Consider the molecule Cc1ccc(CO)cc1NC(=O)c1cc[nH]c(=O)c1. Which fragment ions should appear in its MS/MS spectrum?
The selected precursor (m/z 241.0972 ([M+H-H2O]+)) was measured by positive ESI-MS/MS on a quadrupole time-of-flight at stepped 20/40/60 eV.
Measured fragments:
peakList = [(94.0297, 36, "C5H4NO+"), (108.0454, 14), (122.0247, 100, "C6H4NO2+"), (123.0449, 7), (146.0611, 7, "C9H8NO+"), (168.0813, 5), (172.0768, 9), (195.0925, 6, "C13H11N2+"), (196.0760, 15), (198.0792, 5, "C12H10N2O+"), (213.1025, 20, "C13H13N2O+"), (223.0873, 17, "C14H11N2O+"), (226.0753, 11, "C13H10N2O2+"), (241.0980, 49, "C14H13N2O2+")]
